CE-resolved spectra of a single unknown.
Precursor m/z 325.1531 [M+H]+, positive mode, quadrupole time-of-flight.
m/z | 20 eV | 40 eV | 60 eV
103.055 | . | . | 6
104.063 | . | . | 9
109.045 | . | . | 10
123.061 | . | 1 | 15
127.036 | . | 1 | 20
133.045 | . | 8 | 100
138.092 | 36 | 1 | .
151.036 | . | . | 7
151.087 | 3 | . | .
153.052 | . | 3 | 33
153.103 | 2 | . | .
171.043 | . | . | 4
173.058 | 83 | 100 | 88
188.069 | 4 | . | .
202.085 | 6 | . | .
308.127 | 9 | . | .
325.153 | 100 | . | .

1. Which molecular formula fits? C17H19F3N2O
2. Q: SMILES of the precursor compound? Cc1cc(C(F)(F)F)ccc1CNCc1noc2c1CCCC2
